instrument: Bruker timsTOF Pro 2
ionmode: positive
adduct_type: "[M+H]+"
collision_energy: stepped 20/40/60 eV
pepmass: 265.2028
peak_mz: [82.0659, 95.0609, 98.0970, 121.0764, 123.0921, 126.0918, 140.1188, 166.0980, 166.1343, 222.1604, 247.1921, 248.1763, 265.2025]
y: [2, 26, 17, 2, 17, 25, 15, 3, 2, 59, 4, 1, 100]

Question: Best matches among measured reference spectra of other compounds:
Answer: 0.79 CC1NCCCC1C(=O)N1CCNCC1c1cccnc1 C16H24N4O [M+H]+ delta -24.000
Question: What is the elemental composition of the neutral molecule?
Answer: C14H24N4O
Question: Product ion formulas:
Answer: 222.1604 C12H20N3O+, 126.0918 C7H12NO+, 123.0921 C7H11N2+, 98.0970 C6H12N+, 95.0609 C5H7N2+
Question: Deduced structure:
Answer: Cc1[nH]ncc1CCCNC(=O)C1CCCNC1C
